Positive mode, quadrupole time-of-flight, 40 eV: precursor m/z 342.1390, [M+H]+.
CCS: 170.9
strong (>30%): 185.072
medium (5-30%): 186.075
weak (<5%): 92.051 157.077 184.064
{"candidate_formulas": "C17H19N5OS (+2.0 ppm), C14H17F6N3 (-2.8 ppm), C16H23NO5S (+5.9 ppm), C9H17F6N5O2 (+9.0 ppm); 54 CHNOPSFCl formulas within 10 ppm", "formula": "C17H19N5OS", "precursor_ion": "C17H20N5OS+", "smiles": "CN(C)Cc1csc(NC(=O)c2cccn2Cc2ccncc2)n1", "name": "N-{4-[(dimethylamino)methyl]-1,3-thiazol-2-yl}-1-[(pyridin-4-yl)methyl]-1H-pyrrole-2-carboxamide"}
